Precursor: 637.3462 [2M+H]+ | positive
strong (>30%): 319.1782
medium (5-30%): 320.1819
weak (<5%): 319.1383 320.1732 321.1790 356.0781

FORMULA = C16H22N4O3
FRAGMENTS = 319.1782 C16H23N4O3+
INSTRUMENT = Bruker timsTOF Pro 2
COLLISION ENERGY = 20 eV
CCS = 232.7
